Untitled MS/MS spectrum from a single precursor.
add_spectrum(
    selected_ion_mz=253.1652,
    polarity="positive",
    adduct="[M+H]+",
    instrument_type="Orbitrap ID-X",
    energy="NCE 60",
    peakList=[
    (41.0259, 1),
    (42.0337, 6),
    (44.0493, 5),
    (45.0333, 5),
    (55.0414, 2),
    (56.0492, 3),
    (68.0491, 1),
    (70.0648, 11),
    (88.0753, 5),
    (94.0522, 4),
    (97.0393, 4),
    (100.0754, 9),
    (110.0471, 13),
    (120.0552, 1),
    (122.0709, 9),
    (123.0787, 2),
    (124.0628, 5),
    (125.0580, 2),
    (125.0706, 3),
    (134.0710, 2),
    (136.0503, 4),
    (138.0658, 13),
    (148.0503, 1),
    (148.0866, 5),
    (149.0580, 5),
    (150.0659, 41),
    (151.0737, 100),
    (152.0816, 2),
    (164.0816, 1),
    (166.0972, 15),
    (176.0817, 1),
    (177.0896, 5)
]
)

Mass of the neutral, [M+H]+ basis: 253.1652 - 1.0073 = 252.1579 Da
How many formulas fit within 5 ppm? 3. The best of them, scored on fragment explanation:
C7H21ClN8 +0.6 ppm, 20%
C11H24O6 +2.5 ppm, 2%
C12H20N4O2 -2.8 ppm, 99%
Second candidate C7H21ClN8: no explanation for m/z 100.0754. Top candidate C12H20N4O2: C5H10NO+.
The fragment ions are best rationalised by C12H20N4O2 (delta -2.8 ppm, RDBE 5).
Assigned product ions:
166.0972 C8H12N3O+, loss of C4H9NO
151.0737 C7H9N3O+, loss of C5H12NO
150.0659 C7H8N3O+, loss of C5H13NO
138.0658 C6H8N3O+, loss of C6H13NO
122.0709 C6H8N3+, loss of C6H13NO2
110.0471 C5H6N2O+, loss of C7H15N2O
70.0648 C4H8N+, loss of C8H13N3O2
Cleavage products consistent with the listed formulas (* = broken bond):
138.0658 *N(*)c1ncnc(C)c1OC
The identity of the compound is COc1c(C)ncnc1N1CCN(CCO)CC1, formula C12H20N4O2.
